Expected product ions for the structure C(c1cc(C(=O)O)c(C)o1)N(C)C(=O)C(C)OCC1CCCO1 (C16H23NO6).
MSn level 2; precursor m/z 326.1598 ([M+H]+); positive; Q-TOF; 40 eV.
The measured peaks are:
79.018 5 C5H3O+
85.065 7 C5H9O+
104.072 2 C4H10NO2+
121.029 66 C7H5O2+
139.040 100 C7H7O3+
188.127 2 C9H18NO3+
Collision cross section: 176.3
